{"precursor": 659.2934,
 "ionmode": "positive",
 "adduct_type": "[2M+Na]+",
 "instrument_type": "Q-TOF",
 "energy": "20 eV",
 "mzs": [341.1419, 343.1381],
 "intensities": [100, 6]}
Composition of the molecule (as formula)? C16H22N4OS.
